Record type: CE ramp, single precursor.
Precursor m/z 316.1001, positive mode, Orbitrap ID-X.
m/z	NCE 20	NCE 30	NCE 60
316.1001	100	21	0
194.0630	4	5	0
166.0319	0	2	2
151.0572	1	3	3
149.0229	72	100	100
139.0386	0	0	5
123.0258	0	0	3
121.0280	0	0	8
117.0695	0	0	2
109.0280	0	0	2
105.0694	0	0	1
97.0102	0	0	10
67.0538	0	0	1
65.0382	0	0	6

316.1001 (C17H18NO3S+) rules the low-energy spectrum, and 149.0229 (C8H5O3+) rules the high-energy one.
adduct: [M+H]+
formula: C17H17NO3S
smiles: O=C(c1ccc2c(c1)OCO2)N1CCC(c2cccs2)CC1
